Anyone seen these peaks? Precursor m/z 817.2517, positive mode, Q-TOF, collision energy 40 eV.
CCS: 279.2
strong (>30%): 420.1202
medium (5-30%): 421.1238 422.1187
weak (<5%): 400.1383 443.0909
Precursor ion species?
[2M+Na]+
Neutral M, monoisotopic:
397.1306
Best-fit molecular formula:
C20H20ClN5O2
What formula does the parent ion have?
C40H40Cl2N10NaO4+
